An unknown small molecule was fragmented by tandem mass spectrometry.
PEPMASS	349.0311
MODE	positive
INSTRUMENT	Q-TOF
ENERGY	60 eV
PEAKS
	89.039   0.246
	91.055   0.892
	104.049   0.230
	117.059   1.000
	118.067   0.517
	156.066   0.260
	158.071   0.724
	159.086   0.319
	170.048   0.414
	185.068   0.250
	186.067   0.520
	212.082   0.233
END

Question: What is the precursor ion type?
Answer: [M+H]+
Question: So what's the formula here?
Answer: C14H13BrN4O2
Question: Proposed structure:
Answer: O=C1NCCC1Nc1cccc(Oc2ncc(Br)cn2)c1
